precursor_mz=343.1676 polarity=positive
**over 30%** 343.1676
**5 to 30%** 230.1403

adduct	[M+H]+
formula	C17H19FN6O
precursor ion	C17H20FN6O+
smiles	Cc1nc(N2CCC(COc3ccc(F)cn3)C2)c2cnn(C)c2n1
instrument	Orbitrap ID-X
collision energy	NCE 20
